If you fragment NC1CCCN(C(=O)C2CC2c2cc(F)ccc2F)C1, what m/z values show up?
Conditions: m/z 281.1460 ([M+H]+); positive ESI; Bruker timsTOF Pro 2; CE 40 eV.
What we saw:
181.0466 59 C10H7F2O+
153.0521 100 C9H7F2+
151.0360 16 C9H5F2+
133.0458 48
127.0363 42 C7H5F2+
84.0812 49 C5H10N+
82.0654 2 C5H8N+
CCS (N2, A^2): 165.2
